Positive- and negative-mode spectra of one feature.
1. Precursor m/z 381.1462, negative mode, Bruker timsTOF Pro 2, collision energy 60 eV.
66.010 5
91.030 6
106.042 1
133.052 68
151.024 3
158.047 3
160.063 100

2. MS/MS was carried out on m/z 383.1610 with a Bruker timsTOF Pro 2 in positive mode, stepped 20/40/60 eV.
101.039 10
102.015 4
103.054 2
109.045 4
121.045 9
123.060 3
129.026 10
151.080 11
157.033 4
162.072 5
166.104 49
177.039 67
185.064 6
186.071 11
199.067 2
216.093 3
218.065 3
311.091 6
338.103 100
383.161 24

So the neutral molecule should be 382.1535 from 381.1462 as [M-H]-; 382.1537 from 383.1610 as [M+H]+.
Top-ranked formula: C17H18F4N6
Fragment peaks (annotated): from the [M-H]- precursor, 160.063 C7H6N5-, 158.047 C7H4N5-, 133.052 C6H5N4-
Candidate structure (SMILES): Cc1cc(NCC(c2ccc(F)cc2)N(C)C)n2nc(C(F)(F)F)nc2n1
